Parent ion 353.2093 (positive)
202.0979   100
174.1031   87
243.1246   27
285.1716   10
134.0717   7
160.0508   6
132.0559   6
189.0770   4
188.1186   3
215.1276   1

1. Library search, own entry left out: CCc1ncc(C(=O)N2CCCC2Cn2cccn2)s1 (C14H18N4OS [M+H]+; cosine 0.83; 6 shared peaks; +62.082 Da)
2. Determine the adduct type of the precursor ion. [M+H]+
3. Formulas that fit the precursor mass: C19H24N6O (+2.5 ppm), C18H34ClFOS (+4.9 ppm), C14H30FN4O3P (-5.5 ppm), C16H28N6OS (-7.1 ppm); 35 CHNOPSFCl formulas within 10 ppm
4. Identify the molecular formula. C19H24N6O
5. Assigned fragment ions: 285.1716 C16H21N4O+; 243.1246 C13H15N4O+; 202.0979 C11H12N3O+; 189.0770 C9H9N4O+; 174.1031 C10H12N3+; 160.0508 C8H6N3O+; 134.0717 C7H8N3+; 132.0559 C7H6N3+
6. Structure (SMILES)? Cc1cc(C(=O)N2CCCC(n3ccnc3)C2)c2cnn(C(C)C)c2n1
7. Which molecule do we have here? 3-(1H-imidazol-1-yl)-1-[6-methyl-1-(propan-2-yl)-1H-pyrazolo[3,4-b]pyridine-4-carbonyl]piperidine
8. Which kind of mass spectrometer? Bruker timsTOF Pro 2
9. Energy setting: 40 eV
10. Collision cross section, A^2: 194.0
